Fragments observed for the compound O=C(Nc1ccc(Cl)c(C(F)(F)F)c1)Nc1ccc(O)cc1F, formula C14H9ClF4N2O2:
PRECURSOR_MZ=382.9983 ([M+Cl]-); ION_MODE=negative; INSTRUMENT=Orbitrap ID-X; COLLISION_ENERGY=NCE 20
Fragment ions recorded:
152.0145 (67), 161.0349 (6), 193.9983 (6, C7H4ClF3N-), 327.0143 (100, C14H7ClF3N2O2-), 347.0207 (81, C14H8ClF4N2O2-)
